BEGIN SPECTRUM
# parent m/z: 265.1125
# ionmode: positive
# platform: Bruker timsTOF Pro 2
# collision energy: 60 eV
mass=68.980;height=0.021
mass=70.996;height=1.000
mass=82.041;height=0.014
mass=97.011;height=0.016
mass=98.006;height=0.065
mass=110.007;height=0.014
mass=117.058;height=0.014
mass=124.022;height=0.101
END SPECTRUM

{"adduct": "[M+H]+", "candidate_formulas": "C12H22ClO2P (+2.4 ppm), C12H16N4OS (+2.8 ppm), C11H18ClFN2O2 (+4.3 ppm), C8H16N4O6 (-6.7 ppm), C14H17ClN2O (+8.6 ppm); 21 CHNOPSFCl formulas within 10 ppm", "formula": "C12H16N4OS", "rdbe": "7", "name": "4-cyclopropyl-1-{[2-(1-methoxyethyl)-1,3-thiazol-4-yl]methyl}-1H-1,2,3-triazole", "smiles": "COC(C)c1nc(Cn2cc(C3CC3)nn2)cs1"}
